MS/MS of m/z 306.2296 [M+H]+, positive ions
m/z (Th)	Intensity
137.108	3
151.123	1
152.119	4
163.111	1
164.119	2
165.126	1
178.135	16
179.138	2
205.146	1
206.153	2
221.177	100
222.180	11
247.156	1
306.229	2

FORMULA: C16H27N5O
GROUPS: urea, piperazine, pyrimidine
NAME: 4-[6-methyl-2-(propan-2-yl)pyrimidin-4-yl]-N-(propan-2-yl)piperazine-1-carboxamide
SMILES: Cc1cc(N2CCN(C(=O)NC(C)C)CC2)nc(C(C)C)n1
INSTRUMENT: Bruker timsTOF Pro 2
COLLISION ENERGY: 40 eV
CCS: 182.7
